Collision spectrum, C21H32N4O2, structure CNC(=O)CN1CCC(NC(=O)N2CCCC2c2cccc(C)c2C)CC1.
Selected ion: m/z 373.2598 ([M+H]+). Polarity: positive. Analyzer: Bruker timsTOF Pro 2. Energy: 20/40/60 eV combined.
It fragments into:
| m/z | Int. (%) |
| ----- | ----- |
| 198.1244 | 100 |
| 133.0653 | 89 |
| 139.0869 | 74 |
| 176.1441 | 69 |
| 373.2611 | 44 |
| 159.1173 | 32 |
| 105.0702 | 29 |
| 144.0937 | 12 |
| 96.0812 | 10 |
| 131.0857 | 8 |
| 129.0701 | 7 |
| 119.0860 | 7 |
| 155.1182 | 5 |
| 79.0545 | 4 |
| 77.0390 | 3 |
| 103.0543 | 3 |
